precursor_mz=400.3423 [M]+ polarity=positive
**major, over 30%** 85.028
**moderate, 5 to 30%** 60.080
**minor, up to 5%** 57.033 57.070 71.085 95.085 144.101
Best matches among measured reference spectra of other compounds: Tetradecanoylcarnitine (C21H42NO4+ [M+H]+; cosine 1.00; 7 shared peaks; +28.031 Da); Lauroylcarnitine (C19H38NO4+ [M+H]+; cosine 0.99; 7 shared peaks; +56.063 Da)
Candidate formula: C23H46NO4+
Assign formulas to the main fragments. 85.028 C4H5O2+, 60.080 C3H10N+
Anything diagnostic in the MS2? 85.028 = acylcarnitine marker, 60.080 = protonated trimethylamine, 57.070 = butyl cation
Assign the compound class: Fatty Acyls / Fatty acid esters
Pathway, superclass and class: Fatty acids; Fatty esters; Fatty acyl carnitines
Best-matching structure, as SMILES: CCCCCCCCCCCCCCCC(=O)OC(CC(=O)O)C[N+](C)(C)C
Molecule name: Palmitoylcarnitine
Source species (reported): Homo sapiens
Which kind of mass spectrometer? Orbitrap ID-X
Collision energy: 45% (normalized)
